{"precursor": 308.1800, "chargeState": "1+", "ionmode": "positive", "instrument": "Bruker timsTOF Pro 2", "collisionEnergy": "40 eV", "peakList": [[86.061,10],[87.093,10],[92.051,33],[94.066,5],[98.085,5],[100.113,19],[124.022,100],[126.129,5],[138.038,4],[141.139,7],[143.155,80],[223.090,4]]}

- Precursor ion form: [M+H]+
- What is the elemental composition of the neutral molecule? C16H25N3OS
- Inferred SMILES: CC(C)C1CN(C)CCN1C(=O)CSCc1cccnc1
